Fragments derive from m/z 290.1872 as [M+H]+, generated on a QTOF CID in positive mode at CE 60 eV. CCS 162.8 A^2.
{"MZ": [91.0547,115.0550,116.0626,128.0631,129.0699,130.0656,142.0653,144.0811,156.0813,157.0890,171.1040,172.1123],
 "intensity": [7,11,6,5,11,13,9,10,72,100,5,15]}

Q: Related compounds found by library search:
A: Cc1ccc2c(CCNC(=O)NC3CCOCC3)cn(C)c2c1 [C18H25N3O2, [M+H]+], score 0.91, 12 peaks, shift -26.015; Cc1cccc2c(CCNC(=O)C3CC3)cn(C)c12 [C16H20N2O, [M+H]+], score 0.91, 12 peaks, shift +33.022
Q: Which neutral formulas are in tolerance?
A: C14H28NO3P (-2.6 ppm), C16H23N3O2 (+3.1 ppm), C11H23F4N3O (+7.6 ppm), C13H27N3O2S (-8.6 ppm), C11H21F2N7 (-9.4 ppm); 10 CHNOPSFCl formulas within 10 ppm
Q: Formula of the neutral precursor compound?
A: C16H23N3O2
Q: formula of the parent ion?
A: C16H24N3O2+
Q: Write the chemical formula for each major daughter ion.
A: 172.1123 C12H14N+, 157.0890 C11H11N+, 156.0813 C11H10N+, 144.0811 C10H10N+, 142.0653 C10H8N+, 130.0656 C9H8N+, 129.0699 C10H9+, 115.0550 C9H7+
Q: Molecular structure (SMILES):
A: Cc1ccc2c(CCNC(=O)NCC(C)O)cn(C)c2c1
Q: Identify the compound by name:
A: 1-[2-(1,6-dimethyl-1H-indol-3-yl)ethyl]-3-[(2R)-2-hydroxypropyl]urea
